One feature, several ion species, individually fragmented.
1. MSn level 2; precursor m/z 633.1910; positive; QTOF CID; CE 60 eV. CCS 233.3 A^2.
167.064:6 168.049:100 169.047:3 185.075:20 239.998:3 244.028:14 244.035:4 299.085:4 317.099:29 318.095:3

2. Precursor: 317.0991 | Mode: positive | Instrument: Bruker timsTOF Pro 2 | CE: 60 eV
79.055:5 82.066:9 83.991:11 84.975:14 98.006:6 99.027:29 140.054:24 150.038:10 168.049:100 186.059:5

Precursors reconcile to 316.0919 from 633.1910 as [2M+H]+, 316.0918 from 317.0991 as [M+H]+.
{"formula": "C13H20N2O3S2", "fragments": "from the [M+H]+ precursor, 168.049 C8H10NOS+, 150.038 C8H8NS+, 140.054 C7H10NS+, 84.975 C3HOS+, 83.991 C3H2NS+", "name": "N-(3-methyl-1,1-dioxo-1lambda6-thiolan-3-yl)-2-(2-methylpropyl)-1,3-thiazole-4-carboxamide", "smiles": "C1(C)(NC(=O)c2csc(CC(C)C)n2)CCS(=O)(=O)C1"}
